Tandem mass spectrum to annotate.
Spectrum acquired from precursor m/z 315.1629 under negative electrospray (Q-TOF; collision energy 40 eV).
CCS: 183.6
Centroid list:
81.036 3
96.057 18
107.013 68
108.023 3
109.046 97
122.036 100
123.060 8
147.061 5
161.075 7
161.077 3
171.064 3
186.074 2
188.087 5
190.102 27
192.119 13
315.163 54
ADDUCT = [M-H]-
FORMULA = C17H21FN4O
SMILES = Cc1cc(F)ccc1C1CCN(C(=O)Nc2ccnn2C)CC1
